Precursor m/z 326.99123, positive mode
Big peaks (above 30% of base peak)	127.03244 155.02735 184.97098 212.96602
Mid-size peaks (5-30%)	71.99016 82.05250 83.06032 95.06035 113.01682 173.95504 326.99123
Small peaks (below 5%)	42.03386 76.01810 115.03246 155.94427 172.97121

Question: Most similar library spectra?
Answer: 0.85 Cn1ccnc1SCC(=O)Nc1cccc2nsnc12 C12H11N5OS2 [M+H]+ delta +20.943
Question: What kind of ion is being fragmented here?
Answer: [M+H]+
Question: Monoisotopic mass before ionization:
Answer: 325.9837
Question: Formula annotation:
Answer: C11H11BrN4OS
Question: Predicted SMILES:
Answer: Cn1ccnc1SCC(=O)Nc1ccc(Br)cn1
Question: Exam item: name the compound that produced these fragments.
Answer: N-(5-bromopyridin-2-yl)-2-[(1-methyl-1H-imidazol-2-yl)sulfanyl]acetamide
Question: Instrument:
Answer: Orbitrap ID-X, MSn scans merged into one pseudo-MS2
Question: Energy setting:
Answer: stepped or merged NCE 15/20/40/60
